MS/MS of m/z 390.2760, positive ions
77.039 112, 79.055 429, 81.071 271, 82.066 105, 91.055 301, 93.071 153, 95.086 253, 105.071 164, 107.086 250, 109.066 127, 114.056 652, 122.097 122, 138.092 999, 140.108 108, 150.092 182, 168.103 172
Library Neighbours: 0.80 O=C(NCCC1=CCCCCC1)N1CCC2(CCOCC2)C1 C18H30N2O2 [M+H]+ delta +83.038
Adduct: [M+H]+
Formula: C22H35N3O3
Fragments: 138.092 C8H12NO+, 91.055 C7H7+, 79.055 C6H7+
Diagnostic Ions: 91.055 = benzyl/tropylium
Smiles: CC(C)Oc1ccc(C(CNC(=O)N2CCC3(CCCOC3)C2)N(C)C)cc1
Name: N-[2-(dimethylamino)-2-[4-(propan-2-yloxy)phenyl]ethyl]-7-oxa-2-azaspiro[4.5]decane-2-carboxamide
Instrument: Bruker timsTOF Pro 2
Collision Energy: 60 eV
Ccs: 209.8
